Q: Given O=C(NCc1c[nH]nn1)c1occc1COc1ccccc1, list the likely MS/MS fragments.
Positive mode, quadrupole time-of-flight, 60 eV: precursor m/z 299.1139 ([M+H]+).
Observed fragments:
data = [(77.039, 80, "C6H5+"), (78.035, 27, "C5H4N+"), (81.034, 17, "C5H5O+"), (82.041, 100, "C3H4N3+"), (91.055, 27, "C7H7+"), (96.045, 27, "C5H6NO+"), (97.040, 14), (104.050, 42), (105.047, 17), (106.029, 44, "C6H4NO+"), (109.029, 27, "C6H5O2+"), (115.055, 61), (117.070, 26), (124.040, 59, "C6H6NO2+"), (127.055, 73, "C10H7+"), (131.061, 30), (144.058, 15), (145.065, 20, "C10H9O+")]
